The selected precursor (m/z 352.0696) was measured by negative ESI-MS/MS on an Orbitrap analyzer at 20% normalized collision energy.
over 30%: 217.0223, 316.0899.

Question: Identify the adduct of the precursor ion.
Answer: [M+Cl]-
Question: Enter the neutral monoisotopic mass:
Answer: 317.0998
Question: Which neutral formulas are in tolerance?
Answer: C9H16N7O4P (+0.2 ppm), C16H16FN3OS (+1.2 ppm), C15H18ClF2NO2 (+2.5 ppm), C15H21ClFNOS (-4.5 ppm); 22 CHNOPSFCl formulas within 5 ppm
Question: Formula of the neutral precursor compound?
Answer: C16H16FN3OS
Question: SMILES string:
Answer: CC(C)(C)NC(=O)c1csc2nc(-c3ccc(F)cc3)cn12
